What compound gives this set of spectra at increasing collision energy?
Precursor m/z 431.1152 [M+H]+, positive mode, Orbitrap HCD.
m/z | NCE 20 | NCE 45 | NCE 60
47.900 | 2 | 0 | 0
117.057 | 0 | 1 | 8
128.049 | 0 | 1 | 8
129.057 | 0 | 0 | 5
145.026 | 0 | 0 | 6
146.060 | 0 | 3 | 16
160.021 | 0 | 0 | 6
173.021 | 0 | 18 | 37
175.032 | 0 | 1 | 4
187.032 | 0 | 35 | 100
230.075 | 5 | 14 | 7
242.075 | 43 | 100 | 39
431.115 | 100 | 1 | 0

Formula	C21H17F3N4OS
Smiles	CCc1nn2c(CNC(=O)c3ccc(C(F)(F)F)cc3)c(-c3ccccc3)nc2s1
Name	N-({2-ETHYL-6-PHENYLIMIDAZO[2,1-B][1,3,4]THIADIAZOL-5-YL}METHYL)-4-(TRIFLUOROMETHYL)BENZAMIDE
